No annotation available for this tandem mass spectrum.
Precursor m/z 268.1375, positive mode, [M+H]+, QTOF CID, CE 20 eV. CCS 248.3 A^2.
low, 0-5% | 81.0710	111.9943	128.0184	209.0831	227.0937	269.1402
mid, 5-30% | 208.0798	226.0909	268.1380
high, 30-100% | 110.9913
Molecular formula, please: C14H21NO2S. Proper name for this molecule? N-[2,2-dimethyl-3-(propan-2-yloxy)cyclobutyl]thiophene-3-carboxamide. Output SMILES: CC(C)OC1CC(NC(=O)c2ccsc2)C1(C)C.
